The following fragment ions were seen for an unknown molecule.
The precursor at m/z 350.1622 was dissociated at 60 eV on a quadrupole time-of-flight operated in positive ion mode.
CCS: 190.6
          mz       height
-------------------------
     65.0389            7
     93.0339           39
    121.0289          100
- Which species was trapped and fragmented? [M+H]+
- Molecular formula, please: C19H19N5O2
- Which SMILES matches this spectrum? Cc1ccc(-n2nccc2NC(=O)c2ccc(OCC3CC3)cc2)nn1
